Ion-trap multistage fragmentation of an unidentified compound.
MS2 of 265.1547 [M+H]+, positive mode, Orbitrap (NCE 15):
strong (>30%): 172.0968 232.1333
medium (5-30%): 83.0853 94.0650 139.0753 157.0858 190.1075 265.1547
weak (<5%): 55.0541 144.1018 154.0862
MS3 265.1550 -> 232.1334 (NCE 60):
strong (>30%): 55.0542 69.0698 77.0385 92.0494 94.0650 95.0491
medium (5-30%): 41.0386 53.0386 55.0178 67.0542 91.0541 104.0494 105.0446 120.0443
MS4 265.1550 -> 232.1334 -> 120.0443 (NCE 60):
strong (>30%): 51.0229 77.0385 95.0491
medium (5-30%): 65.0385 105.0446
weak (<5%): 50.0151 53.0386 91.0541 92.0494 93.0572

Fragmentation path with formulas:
C14H21N2O3+ -(H3NO)-> C14H18NO2+ -(C7H12O)-> C7H6NO+
FORMULA: C14H20N2O3
NAME: Vorinostat
SMILES: O=C(CCCCCCC(=O)Nc1ccccc1)NO
